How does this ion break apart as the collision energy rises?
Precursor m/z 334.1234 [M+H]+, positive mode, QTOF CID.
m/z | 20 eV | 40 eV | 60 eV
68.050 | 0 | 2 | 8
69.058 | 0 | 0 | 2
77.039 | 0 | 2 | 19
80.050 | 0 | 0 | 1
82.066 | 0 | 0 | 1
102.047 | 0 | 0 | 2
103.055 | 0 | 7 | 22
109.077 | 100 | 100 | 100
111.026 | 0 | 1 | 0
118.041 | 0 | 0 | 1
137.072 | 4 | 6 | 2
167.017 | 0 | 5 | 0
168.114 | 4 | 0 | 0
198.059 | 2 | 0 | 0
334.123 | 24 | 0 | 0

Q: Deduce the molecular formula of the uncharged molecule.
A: C16H19N3O3S
Q: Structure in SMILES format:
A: Cc1n[nH]c(C)c1CC(=O)N(C)C1CS(=O)(=O)c2ccccc21
